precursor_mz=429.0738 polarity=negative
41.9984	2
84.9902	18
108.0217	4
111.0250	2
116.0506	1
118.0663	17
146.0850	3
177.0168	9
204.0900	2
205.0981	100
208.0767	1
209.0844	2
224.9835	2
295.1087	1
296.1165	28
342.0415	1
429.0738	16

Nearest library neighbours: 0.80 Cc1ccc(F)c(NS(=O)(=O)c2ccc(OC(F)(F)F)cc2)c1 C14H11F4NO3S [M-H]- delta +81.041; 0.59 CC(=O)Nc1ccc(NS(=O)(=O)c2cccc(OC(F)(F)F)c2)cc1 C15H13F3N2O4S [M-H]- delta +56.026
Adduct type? [M-H]-
What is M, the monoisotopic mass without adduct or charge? 430.0810
Which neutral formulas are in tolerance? C18H17F3N2O5S (+0.1 ppm), C32H14S (-1.3 ppm), C25H19O3PS (+4.2 ppm); 161 CHNOPSFCl formulas within 5 ppm
What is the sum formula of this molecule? C18H17F3N2O5S
Elemental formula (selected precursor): C18H16F3N2O5S-
Rings/DBs: 10
Structural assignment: c1cc(S(=O)(=O)Nc2ccc3c(c2)CN(C(=O)OC)CC3)ccc1OC(F)(F)F
Instrument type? Orbitrap ID-X, MSn scans merged into one pseudo-MS2
Energy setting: merged NCE 20/40/60
